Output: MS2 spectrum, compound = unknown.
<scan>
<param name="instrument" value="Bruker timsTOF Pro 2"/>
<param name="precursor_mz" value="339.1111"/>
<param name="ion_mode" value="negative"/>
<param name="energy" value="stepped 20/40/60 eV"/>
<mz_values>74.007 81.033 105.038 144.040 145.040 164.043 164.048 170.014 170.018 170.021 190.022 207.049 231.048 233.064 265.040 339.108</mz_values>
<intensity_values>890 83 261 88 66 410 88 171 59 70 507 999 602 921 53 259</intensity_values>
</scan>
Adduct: [M-H]-
Neutral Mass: 340.1181
Precursor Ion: C12H18F3N4O2S-
Fragments: 265.040 C8H8F3N4OS-, 164.043 C5H5F3N3-, 105.038 C4H9OS-, 74.007 C2H4NS-
Formula: C12H19F3N4O2S
Rdbe: 4
Smiles: CC(C)(C)S(=O)CCNC(=O)Nc1cnn(CC(F)(F)F)c1
